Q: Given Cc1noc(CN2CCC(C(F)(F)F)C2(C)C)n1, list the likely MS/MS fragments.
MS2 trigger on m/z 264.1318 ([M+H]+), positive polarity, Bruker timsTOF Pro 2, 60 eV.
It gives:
(74.0402 11)
(77.0215 11) <C3H3F2+>
(77.0395 28)
(79.0558 9)
(83.0303 16)
(85.0456 31) <C5H6F+>
(87.0610 9) <C5H8F+>
(91.0548 81) <C7H7+>
(92.0499 8)
(93.0703 16) <C7H9+>
(95.0287 20)
(96.0375 12)
(103.0358 17) <C5H5F2+>
(109.0457 100)
(111.0610 54) <C7H8F+>
(120.0807 11)
(131.0679 8) <C7H9F2+>
(140.0877 23)
(160.0922 14)
(180.1020 13) <C8H13F3N+>
